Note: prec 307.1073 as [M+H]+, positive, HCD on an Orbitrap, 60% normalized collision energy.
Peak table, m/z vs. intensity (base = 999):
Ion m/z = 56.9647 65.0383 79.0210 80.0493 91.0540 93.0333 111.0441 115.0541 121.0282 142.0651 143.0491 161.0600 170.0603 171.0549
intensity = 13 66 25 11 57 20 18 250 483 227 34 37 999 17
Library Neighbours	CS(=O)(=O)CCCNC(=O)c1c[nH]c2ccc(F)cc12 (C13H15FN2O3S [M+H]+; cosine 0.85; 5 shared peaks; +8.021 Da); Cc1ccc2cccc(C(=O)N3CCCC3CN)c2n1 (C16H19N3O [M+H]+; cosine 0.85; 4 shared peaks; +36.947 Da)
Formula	C18H14N2O3
Precursor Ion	C18H15N2O3+
Diagnostic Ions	91.0540 = benzyl/tropylium
Class	Naphthols and derivatives
Smiles	O=C(NN=Cc1c(O)ccc2ccccc12)c1ccccc1O
Name	HNASH
